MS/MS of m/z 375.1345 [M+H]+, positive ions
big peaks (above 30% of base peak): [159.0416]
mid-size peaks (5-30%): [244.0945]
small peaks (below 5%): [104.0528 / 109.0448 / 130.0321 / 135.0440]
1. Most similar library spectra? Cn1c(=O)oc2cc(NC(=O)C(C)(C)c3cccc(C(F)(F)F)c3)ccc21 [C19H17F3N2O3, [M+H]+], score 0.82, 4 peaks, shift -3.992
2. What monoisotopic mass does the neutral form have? 374.1276
3. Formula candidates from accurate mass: C17H21F3N2O2S (-1.0 ppm), C12H16F2N8O4 (+2.6 ppm), C8H20F5N6O3P (+4.7 ppm); 57 CHNOPSFCl formulas within 5 ppm
4. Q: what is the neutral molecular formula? C17H21F3N2O2S
5. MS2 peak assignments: 244.0945 C12H13F3NO+, 159.0416 C8H6F3+
6. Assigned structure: O=C(C1CN(Cc2ccccc2C(F)(F)F)CCO1)N1CCSCC1
7. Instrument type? Orbitrap ID-X
8. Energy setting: NCE 60
